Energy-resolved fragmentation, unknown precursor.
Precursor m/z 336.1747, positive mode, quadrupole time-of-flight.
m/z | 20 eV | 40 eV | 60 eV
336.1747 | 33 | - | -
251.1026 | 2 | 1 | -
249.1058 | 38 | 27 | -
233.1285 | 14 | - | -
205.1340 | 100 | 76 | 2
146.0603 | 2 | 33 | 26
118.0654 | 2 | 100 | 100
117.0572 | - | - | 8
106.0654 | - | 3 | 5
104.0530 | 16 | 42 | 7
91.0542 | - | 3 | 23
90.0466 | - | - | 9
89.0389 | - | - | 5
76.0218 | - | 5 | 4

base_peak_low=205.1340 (C12H17N2O+); base_peak_high=118.0654 (C8H8N+)
ADDUCT	[M+H]+
FRAGMENTS	249.1058 C13H17N2OS+, 233.1285 C13H17N2O2+, 205.1340 C12H17N2O+, 146.0603 C9H8NO+, 118.0654 C8H8N+, 104.0530 C4H10NS+, 91.0542 C7H7+
FORMULA	C17H25N3O2S
SMILES	N(CCC)C(=O)CNc1ccc(CC(=O)N2CCSCC2)cc1
NAME	2-({4-[2-oxo-2-(thiomorpholin-4-yl)ethyl]phenyl}amino)-N-propylacetamide
